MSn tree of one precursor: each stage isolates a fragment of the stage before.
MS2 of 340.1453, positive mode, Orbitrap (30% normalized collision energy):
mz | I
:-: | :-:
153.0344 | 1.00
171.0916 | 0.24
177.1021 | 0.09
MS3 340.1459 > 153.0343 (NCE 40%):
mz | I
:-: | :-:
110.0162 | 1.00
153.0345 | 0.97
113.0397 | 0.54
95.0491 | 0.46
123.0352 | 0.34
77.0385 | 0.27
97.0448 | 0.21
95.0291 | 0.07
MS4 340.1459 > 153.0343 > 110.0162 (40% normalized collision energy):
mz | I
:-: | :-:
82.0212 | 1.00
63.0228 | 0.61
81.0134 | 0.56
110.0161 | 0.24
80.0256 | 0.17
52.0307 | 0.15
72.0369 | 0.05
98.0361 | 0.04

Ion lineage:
C19H19FN3O2+ -(C11H13N3)-> C8H6FO2+ -(C2H3O)-> C6H3FO+
Q: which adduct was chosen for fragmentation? [M+H]+
Anyone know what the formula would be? C19H18FN3O2
Resolved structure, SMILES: COc1ccc(C(=O)NCCc2ccn(-c3ccccc3)n2)c(F)c1
